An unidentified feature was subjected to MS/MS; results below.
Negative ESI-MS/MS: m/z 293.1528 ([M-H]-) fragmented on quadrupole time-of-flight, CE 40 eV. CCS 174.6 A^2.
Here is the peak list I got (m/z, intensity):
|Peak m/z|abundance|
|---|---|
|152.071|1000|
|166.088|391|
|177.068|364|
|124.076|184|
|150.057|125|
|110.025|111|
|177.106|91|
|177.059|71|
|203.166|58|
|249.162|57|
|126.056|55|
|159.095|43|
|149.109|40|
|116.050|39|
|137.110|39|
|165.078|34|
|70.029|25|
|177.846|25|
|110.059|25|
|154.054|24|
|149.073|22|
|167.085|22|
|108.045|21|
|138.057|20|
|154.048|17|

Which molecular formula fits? C15H22N2O4
Any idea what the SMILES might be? C(=O)(c1cc(C(CC)CC)no1)N1CCCCC1C(=O)O
Title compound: (2R)-1-[3-(pentan-3-yl)-1,2-oxazole-5-carbonyl]piperidine-2-carboxylic acid
